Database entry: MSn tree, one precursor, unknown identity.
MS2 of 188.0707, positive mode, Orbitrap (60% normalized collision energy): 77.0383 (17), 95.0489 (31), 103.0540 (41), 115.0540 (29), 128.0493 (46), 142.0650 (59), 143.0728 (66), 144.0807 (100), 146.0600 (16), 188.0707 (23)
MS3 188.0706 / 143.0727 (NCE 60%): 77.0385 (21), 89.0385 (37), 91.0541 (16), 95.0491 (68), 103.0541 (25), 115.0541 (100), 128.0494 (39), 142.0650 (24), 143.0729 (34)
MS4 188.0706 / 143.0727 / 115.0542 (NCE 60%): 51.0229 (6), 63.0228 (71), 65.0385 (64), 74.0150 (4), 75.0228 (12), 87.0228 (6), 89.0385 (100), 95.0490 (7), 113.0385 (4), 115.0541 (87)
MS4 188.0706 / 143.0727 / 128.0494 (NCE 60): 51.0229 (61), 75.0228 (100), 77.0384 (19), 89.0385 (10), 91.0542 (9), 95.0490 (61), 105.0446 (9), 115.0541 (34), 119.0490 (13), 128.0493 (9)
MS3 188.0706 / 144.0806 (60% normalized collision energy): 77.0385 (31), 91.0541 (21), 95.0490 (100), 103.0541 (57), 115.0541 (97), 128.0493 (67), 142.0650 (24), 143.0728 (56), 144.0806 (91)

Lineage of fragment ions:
C11H10NO2+, minus CHO2 gives C10H9N+, minus CH2N gives C9H7+
C11H10NO2+, minus CHO2 gives C10H9N+, minus CH3 gives C9H6N+
C11H10NO2+, minus CO2 gives C10H10N+
Ion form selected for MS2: [M+H]+. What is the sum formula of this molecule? C11H9NO2. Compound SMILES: Cc1ccc2cc(C(=O)O)ccc2n1.
